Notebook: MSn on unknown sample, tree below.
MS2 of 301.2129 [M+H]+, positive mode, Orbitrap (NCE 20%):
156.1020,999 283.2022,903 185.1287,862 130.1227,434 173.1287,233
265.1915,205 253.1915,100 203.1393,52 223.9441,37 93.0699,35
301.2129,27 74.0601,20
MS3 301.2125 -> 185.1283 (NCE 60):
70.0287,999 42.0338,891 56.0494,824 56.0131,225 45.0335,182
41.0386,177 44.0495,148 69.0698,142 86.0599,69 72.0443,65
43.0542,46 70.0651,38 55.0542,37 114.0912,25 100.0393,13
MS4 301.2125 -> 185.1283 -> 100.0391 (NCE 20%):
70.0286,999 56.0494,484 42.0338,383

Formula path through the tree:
C15H29N2O4+ -(C6H12O2)-> C9H17N2O2+ -(C5H11N)-> C4H6NO2+
1. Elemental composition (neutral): C15H28N2O4
2. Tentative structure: C1(C(C)C)CN(C(=O)NCCC2(O)CCOCC2)CCO1
